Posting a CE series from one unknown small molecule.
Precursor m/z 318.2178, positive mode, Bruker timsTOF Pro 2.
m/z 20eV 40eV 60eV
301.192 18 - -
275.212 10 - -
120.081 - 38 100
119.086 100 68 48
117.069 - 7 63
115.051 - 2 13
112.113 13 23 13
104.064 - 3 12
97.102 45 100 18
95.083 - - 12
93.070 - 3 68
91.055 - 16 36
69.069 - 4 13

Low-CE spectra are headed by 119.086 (C9H11+); high-CE spectra are headed by 120.081 (C8H10N+).
Q: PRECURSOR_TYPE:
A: [M+H]+
Q: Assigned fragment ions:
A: 301.192 C18H25N2O2+, 120.081 C8H10N+, 119.086 C9H11+, 117.069 C9H9+, 115.051 C4H7N2O2+, 112.113 C7H14N+, 104.064 C8H8+, 97.102 C7H13+
Q: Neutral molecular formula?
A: C18H27N3O2
Q: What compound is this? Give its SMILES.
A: Cc1cccc(C(CC(=O)NC2CCCCCC2)NC(N)=O)c1
